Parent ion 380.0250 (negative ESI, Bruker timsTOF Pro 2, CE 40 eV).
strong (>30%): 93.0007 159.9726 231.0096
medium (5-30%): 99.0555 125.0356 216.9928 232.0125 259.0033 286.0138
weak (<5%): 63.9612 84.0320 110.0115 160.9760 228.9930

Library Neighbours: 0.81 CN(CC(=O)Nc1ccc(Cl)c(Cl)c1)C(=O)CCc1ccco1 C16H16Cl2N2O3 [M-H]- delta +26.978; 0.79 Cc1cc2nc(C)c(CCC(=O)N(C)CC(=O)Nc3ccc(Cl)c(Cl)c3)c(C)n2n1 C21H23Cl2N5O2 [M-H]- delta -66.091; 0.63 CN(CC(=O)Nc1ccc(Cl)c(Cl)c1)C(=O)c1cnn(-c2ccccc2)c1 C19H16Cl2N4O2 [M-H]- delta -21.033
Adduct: [M-H]-
Candidate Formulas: C13H17Cl2N3O4S (+1.6 ppm), C12H11F4N5OS2 (-4.8 ppm), C16H11Cl2F2N5 (-9.7 ppm); 172 CHNOPSFCl formulas within 10 ppm
Formula: C13H17Cl2N3O4S
Fragments: 286.0138 C11H10Cl2N3O2-, 259.0033 C10H9Cl2N2O2-, 231.0096 C9H9Cl2N2O-, 216.9928 C8H7Cl2N2O-, 159.9726 C6H4Cl2N-, 125.0356 C5H5N2O2-, 99.0555 C4H7N2O-, 93.0007 C2H5O2S-
Smiles: CCS(=O)(=O)NCC(=O)N(C)CC(=O)Nc1ccc(Cl)c(Cl)c1
